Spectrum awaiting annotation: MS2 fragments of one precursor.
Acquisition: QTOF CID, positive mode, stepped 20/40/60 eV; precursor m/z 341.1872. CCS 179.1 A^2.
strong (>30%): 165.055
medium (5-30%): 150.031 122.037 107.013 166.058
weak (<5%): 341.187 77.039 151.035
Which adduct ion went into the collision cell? [M+H]+
Give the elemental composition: C20H24N2O3
Which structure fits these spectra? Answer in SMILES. c1cccc(NC2CCCN(C(=O)c3c(OC)cccc3OC)C2)c1
